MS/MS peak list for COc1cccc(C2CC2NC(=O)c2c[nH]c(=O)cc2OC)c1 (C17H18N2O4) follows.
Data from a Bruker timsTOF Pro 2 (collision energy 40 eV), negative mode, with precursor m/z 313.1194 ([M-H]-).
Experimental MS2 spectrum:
strong (>30%): 109.0174 [C5H3NO2-] 124.0407 [C6H6NO2-]
medium (5-30%): 65.9992 81.0228 [C4H3NO-] 122.0250 [C6H4NO2-] 134.0249 [C7H4NO2-] 136.0039 [C6H2NO3-] 137.0127 150.0188 [C7H4NO3-] 164.0224 [C7H4N2O3-] 177.0296 [C8H5N2O3-]
weak (<5%): 82.0065 134.0116 [C6H2N2O2-]
Collision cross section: 184.2
